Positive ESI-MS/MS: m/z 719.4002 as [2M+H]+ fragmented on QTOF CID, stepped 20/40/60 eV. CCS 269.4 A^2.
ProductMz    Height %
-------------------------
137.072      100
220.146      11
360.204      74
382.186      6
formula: C18H25N5O3
precursor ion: C36H51N10O6+
groups: amide, piperidine, pyrazole
smiles: CCc1nn(C)cc1C(=O)N1CCCCC1c1nnc(C2CCCO2)o1
